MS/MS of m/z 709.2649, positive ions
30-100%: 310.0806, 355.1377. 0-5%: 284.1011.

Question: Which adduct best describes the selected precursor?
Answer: [2M+H]+
Question: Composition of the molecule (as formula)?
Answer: C16H17F3N4O2
Question: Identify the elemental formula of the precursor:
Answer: C32H35F6N8O4+
Question: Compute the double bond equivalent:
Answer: 9
Question: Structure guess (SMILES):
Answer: n1cc(C(=O)Nc2cc(C(=O)NCC)ccc2C)cn1CC(F)(F)F
Question: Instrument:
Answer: Bruker timsTOF Pro 2
Question: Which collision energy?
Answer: 40 eV
Question: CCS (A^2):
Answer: 253.5
